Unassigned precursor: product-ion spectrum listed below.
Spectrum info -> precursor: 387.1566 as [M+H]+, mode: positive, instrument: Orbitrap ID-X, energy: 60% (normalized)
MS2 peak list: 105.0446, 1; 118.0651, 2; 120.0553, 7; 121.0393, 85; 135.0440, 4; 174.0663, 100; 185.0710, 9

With [M+H]+ as the ion type, we get M = 387.1566 - 1.0073 = 386.1493.
There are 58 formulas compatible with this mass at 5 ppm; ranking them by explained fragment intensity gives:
C13H20ClFN10O -0.2 ppm, 100%
C21H18N6O2 +0.5 ppm, 100%
C13H22N8O4S +2.2 ppm, 100%
C18H19FN6O3 -2.4 ppm, 100%
Fragment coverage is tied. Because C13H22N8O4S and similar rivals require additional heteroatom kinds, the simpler C21H18N6O2 is chosen (+0.5 ppm; RDBE 16).
Subformula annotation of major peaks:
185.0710 C11H9N2O+, loss of C10H10N4O
174.0663 C9H8N3O+, loss of C12H11N3O
121.0393 C6H5N2O+, loss of C15H14N4O
120.0553 C6H6N3+, loss of C15H13N3O2
Structural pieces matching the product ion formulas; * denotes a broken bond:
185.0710 *C(=O)c1cnn(-c2ccccc2)c1C
The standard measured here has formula C21H18N6O2 and structure o1nc(-c2ccncc2)nc1C1CN(C(=O)c2cnn(-c3ccccc3)c2C)C1.
